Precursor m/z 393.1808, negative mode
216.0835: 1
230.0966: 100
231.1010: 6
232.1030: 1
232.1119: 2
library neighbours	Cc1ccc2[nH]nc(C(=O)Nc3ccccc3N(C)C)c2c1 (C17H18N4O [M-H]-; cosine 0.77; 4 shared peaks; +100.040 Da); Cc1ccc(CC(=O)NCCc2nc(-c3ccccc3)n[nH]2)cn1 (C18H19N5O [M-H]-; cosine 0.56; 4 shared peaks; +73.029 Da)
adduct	[M+HCOO]-
candidate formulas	C11H26F2N4O6 (+1.6 ppm), C22H24N2O2 (-3.4 ppm), C15H29F4O2P (-4.4 ppm), C10H27F2N6O3P (-7.0 ppm); 40 CHNOPSFCl formulas within 10 ppm
formula	C22H24N2O2
fragments	230.0966 C17H12N-
rdbe	12
groups	amide, alcohol, benzene ring, pyridine
smiles	OCCC(C)NC(=O)Cc1c(C)nc2ccccc2c1-c1ccccc1
instrument	Bruker timsTOF Pro 2
collision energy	60 eV
ccs	198.7
